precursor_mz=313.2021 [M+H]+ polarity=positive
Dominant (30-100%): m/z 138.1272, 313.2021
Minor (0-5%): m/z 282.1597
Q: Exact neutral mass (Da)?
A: 312.1950
Q: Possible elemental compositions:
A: C18H24N4O (-0.6 ppm), C17H28O5 (+3.7 ppm), C15H25FN4O2 (-4.3 ppm); 11 CHNOPSFCl formulas within 5 ppm
Q: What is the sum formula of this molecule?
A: C18H24N4O
Q: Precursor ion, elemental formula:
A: C18H25N4O+
Q: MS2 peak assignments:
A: 138.1272 C9H16N+
Q: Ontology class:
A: Organoheterocyclic compounds > Benzopyrazoles > Indazoles
Q: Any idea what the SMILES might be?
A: CN1C2CCCC1CC(NC(=O)c1nn(C)c3ccccc13)C2
Q: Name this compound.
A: granisetron
Q: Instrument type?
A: Orbitrap ID-X
Q: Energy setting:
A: NCE 20
